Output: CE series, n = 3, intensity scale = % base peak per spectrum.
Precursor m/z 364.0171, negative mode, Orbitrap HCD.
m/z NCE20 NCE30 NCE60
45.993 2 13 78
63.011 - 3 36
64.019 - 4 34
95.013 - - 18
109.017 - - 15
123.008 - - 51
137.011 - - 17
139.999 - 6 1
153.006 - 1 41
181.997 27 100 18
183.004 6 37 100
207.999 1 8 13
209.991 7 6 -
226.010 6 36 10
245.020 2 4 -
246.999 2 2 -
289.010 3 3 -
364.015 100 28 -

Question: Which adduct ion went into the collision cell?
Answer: [M-H]-
Question: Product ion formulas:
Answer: 226.010 C7H4N3O6-, 207.999 C7H2N3O5-, 183.004 C6H3N2O5-, 181.997 C6H2N2O5-, 123.008 C6H3O3-, 64.019 C4H2N-, 63.011 C4HN-, 45.993 NO2-
Question: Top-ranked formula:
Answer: C12H7N5O9
Question: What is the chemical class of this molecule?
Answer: Phenols / Nitrophenols
Question: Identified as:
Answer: Nifursol
Question: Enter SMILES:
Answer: O=C(NN=Cc1ccc([N+](=O)[O-])o1)c1cc([N+](=O)[O-])cc([N+](=O)[O-])c1O
